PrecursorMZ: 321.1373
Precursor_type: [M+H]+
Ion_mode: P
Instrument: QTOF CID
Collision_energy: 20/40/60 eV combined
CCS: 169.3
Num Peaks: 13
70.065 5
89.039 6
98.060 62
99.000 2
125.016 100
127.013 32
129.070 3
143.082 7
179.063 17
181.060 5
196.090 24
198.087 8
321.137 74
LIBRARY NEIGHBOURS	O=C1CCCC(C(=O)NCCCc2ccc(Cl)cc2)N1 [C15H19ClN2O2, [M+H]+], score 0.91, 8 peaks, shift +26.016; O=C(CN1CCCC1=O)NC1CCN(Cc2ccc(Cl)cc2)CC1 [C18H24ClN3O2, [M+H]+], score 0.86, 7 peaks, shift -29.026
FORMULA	C17H21ClN2O2
SMILES	Clc1ccc(C2(CNC(=O)C3CCCC(=O)N3)CCC2)cc1
